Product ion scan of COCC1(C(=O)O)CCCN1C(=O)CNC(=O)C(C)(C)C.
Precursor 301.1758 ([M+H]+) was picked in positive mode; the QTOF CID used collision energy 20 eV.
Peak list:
small peaks [below 5%] | 157.0230
mid-size peaks [5-30%] | 114.0919 128.0710 142.0869 155.0261
big peaks [above 30% of base peak] | 160.0973
Collision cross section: 168.5
